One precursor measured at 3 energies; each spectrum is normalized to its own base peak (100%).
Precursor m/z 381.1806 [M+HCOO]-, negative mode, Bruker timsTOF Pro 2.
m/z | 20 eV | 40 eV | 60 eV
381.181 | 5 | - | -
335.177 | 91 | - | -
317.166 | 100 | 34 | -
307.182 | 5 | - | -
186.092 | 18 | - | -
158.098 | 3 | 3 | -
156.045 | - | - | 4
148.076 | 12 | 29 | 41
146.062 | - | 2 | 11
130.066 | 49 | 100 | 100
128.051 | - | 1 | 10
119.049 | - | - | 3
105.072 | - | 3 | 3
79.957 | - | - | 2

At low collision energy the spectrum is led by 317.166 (C21H21N2O-); at high energy, 130.066 (C9H8N-) takes over.
{"formula": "C21H24N2O2", "smiles": "Cc1ccc2c(c1)C(NC(=O)NC1c3ccccc3CC1O)CCC2"}
